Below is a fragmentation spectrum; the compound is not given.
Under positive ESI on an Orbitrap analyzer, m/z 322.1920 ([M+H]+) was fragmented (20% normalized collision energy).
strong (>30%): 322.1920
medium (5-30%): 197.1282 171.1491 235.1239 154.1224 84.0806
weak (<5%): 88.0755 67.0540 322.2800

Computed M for [M+H]+: 322.1920 - 1.0073 = 321.1847
9 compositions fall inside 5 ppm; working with C17H24FN3O2 (-1.7 ppm; RDBE 7).
Formulas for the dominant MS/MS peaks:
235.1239 C13H16FN2O+, loss of morpholine (C4H9NO)
197.1282 C10H17N2O2+, loss of C7H8FN
171.1491 C9H19N2O+, loss of C8H6FNO
154.1224 C9H16NO+, loss of C8H9FN2O
84.0806 C5H10N+, loss of C12H15FN2O2
Fragment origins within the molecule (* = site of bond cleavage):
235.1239 *C1(CNC(=O)NCc2ccc(F)cc2)CCC1
197.1282 *C(=O)NCC1(N2CCOCC2)CCC1
171.1491 *NCC1(N2CCOCC2)CCC1
154.1224 *CC1(N2CCOCC2)CCC1
Identified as C1COCCN1C1(CNC(=O)NCc2ccc(F)cc2)CCC1 (molecular formula C17H24FN3O2).
